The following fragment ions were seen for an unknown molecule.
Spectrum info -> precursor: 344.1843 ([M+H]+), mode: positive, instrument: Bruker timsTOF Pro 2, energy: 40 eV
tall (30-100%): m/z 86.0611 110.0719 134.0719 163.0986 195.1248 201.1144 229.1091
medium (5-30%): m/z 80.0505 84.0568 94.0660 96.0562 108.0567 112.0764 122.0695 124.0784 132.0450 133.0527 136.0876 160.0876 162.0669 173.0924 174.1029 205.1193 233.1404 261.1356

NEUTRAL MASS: 343.1757
PRECURSOR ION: C16H22N7O2+
FRAGMENTS: 201.1144 C11H13N4+; 195.1248 C9H15N4O+; 134.0719 C7H8N3+
FORMULA: C16H21N7O2
RDBE: 10
GROUPS: methoxy; tertiary amine; pyrrolidine; pyrazole
SMILES: Cc1n[nH]c(C2CC(OC)CN2Cc2cc(-c3cnn(C)c3)no2)n1
